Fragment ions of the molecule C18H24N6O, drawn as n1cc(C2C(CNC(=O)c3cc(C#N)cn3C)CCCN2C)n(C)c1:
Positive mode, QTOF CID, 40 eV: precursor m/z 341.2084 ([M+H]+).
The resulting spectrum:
[133.0403,1.00] [110.0973,0.49] [95.0618,0.29] [161.1082,0.17] [135.0924,0.17] [310.1672,0.16] [83.0615,0.15] [149.1081,0.13]
